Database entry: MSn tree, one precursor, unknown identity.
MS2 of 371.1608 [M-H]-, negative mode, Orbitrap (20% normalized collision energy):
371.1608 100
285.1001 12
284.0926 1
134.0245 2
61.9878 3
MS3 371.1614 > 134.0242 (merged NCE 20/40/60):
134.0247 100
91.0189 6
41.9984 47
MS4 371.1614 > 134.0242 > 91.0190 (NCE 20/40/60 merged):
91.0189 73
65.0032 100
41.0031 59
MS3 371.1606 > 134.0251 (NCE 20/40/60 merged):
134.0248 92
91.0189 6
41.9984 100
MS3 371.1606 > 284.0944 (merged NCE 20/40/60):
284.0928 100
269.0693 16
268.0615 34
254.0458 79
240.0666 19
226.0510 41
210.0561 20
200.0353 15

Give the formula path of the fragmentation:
C20H23N2O5- -(C13H19NO3)-> C7H4NO2- -(CHNO)-> C6H3O-
C20H23N2O5- -(C4H9NO)-> C16H14NO4-
1. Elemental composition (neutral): C20H24N2O5
2. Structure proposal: COc1cc(C(=O)Nc2cccc(OCC(=O)N(C)C)c2)cc(OC)c1C
